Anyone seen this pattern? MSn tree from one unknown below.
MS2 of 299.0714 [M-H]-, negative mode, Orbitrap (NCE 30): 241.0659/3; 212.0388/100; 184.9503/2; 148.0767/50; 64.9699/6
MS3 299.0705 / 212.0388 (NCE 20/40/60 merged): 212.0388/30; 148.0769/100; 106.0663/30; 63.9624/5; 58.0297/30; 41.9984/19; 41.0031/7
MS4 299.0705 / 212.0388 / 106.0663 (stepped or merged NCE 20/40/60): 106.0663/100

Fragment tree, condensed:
C12H15N2O5S-, minus C3H5NO2 gives C9H10NO3S-, minus C2H2O3S gives C7H8N-
1. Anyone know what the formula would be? C12H16N2O5S
2. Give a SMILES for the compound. CC(=O)Nc1ccc(C)c(S(=O)(=O)N(C)CC(=O)O)c1
